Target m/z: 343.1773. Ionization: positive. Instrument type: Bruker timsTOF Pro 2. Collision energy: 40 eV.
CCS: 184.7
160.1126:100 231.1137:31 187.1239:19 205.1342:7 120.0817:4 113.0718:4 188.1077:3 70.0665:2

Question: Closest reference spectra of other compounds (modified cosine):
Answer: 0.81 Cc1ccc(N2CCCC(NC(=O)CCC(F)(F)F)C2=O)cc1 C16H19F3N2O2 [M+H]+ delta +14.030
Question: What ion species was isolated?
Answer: [M+H]+
Question: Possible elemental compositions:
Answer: C11H28ClN6O2P (+0.1 ppm), C13H25F3N4OS (-0.3 ppm), C18H22N4O3 (+2.4 ppm), C10H26N6O5S (+4.3 ppm), C15H26N4O3S (-7.4 ppm); 46 CHNOPSFCl formulas within 10 ppm
Question: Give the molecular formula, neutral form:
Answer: C18H22N4O3
Question: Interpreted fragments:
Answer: 231.1137 C13H15N2O2+, 187.1239 C12H15N2+, 160.1126 C11H14N+
Question: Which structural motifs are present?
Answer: lactam, urea, benzene ring
Question: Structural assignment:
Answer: Cc1ccc(N2CCCC(NC(=O)NCc3cc(C)on3)C2=O)cc1
